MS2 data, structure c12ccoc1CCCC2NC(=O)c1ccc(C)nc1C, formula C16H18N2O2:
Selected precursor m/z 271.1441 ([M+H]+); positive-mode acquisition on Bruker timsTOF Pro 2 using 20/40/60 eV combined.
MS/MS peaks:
|mass|Rel. Int.|
|---|---|
|77.0387|18|
|79.0546|13|
|91.0418|3|
|91.0542|3|
|103.0546|3|
|106.0654|62|
|108.0811|3|
|121.0650|10|
|134.0603|68|
|136.0736|2|
|151.0871|100|
|271.1449|48|
Ion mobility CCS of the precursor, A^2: 170.9
